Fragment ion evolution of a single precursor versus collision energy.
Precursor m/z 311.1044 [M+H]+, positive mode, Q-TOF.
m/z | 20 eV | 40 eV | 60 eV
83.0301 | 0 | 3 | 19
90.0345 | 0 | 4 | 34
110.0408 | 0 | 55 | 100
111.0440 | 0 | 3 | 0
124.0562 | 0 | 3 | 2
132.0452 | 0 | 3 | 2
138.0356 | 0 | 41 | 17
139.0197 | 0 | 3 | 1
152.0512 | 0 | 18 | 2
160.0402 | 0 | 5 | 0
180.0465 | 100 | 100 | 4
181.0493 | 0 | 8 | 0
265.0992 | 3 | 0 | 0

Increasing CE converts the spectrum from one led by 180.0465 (C9H7FNO2+) to one led by 110.0408 (C6H5FN+).
Q: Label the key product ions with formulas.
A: 180.0465 C9H7FNO2+, 152.0512 C8H7FNO+, 138.0356 C7H5FNO+, 110.0408 C6H5FN+
Q: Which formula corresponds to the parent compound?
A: C14H15FN2O5
Q: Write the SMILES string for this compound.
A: C1COCC(C(=O)O)N1C(=O)c1ccc(F)c(NC(C)=O)c1
